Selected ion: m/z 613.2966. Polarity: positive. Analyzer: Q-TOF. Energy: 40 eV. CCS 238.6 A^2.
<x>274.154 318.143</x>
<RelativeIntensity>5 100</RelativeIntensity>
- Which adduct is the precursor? [2M+Na]+
- Elemental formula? C14H21N3O4
- Identify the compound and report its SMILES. Cc1nn(CC(=O)N2CCCC(OC3CCC3)C2)c(=O)o1
